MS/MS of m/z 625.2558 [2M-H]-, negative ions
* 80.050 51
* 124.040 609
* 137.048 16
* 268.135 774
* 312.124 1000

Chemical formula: C18H19NO4. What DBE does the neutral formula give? 10. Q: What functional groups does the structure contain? carboxylic acid, amide, benzene ring, furan. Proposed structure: Cc1cc(C(=O)O)oc1C(=O)NCC(c1ccccc1)C1CC1. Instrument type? Bruker timsTOF Pro 2. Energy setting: 20/40/60 eV combined. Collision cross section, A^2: 254.8.
